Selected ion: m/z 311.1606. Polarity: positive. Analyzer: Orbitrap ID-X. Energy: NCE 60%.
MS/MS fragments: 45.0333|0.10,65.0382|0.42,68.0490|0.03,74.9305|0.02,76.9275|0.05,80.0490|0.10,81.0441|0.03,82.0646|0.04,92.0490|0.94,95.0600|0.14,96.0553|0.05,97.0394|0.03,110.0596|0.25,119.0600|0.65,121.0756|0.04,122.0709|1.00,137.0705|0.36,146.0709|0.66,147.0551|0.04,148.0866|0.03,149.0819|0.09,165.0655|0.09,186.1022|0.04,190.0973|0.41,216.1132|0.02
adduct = [M+H]+
candidate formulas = C16H18N6O (-2.9 ppm), C10H23ClN6O3 (+4.2 ppm), C9H23N6O4P (+4.8 ppm); 17 CHNOPSFCl formulas within 5 ppm
formula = C16H18N6O
precursor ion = C16H19N6O+
fragments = 190.0973 C10H12N3O+; 146.0709 C8H8N3+; 122.0709 C6H8N3+; 119.0600 C7H7N2+; 95.0600 C5H7N2+
smiles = O=C(c1cc(C2CC2)ncn1)N1CCN(c2ncccn2)CC1
